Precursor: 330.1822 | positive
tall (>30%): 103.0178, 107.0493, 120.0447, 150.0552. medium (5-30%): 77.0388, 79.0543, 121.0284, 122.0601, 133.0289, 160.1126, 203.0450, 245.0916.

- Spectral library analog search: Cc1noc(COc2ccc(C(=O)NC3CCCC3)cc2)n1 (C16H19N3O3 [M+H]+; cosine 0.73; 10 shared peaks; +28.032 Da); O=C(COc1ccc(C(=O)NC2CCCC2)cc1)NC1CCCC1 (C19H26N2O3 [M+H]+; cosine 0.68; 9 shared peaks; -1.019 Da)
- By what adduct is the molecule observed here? [M+H]+
- Elemental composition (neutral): C18H23N3O3
- Peak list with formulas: 150.0552 C8H8NO2+, 107.0493 C7H7O+, 103.0178 C7H3O+
- List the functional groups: amide, benzene ring
- Resolved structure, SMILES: CC(C)c1noc(COc2ccc(C(=O)NC3CCCC3)cc2)n1
- Which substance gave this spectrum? N-cyclopentyl-4-{[3-(propan-2-yl)-1,2,4-oxadiazol-5-yl]methoxy}benzamide
- Which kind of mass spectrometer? Bruker timsTOF Pro 2
- Collision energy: 40 eV
- Collision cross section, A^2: 191.8
